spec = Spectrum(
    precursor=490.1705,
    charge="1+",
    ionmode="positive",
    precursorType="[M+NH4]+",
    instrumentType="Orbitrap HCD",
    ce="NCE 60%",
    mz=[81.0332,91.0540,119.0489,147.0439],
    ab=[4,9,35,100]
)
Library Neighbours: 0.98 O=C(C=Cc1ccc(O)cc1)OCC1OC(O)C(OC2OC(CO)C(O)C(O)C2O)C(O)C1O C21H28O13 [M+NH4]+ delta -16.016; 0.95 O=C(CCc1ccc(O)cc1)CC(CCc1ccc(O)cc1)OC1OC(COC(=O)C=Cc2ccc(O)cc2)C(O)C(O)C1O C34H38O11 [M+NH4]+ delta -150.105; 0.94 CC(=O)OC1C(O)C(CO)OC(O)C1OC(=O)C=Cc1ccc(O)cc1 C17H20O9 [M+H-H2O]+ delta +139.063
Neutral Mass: 472.1369
Candidate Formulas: C24H24O10 (-0.6 ppm), C14H26Cl2F4N6O3 (-2.7 ppm), C18H34ClN2O4PS2 (-4.1 ppm); 188 CHNOPSFCl formulas within 5 ppm
Formula: C24H24O10
Class: Lipids and lipid-like molecules > Fatty Acyls > Fatty acyl glycosides
Groups: carboxylic acid; ester; phenol; alcohol; glycoside; benzene ring
Smiles: O=C(C=Cc1ccc(O)cc1)OCC1OC(OC(=Cc2ccccc2)C(=O)O)C(O)C(O)C1O
